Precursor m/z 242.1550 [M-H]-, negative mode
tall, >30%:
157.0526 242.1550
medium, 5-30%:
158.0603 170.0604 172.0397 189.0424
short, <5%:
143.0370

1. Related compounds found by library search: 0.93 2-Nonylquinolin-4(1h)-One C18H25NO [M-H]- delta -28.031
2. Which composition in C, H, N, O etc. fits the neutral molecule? C16H21NO
3. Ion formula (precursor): C16H20NO-
4. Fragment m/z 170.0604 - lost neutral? C5H12
5. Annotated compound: 2-heptylquinolin-4(1H)-one
6. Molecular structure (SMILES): CCCCCCCc1cc(=O)c2ccccc2[nH]1
7. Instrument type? Orbitrap ID-X
8. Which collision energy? stepped or merged NCE 20/60
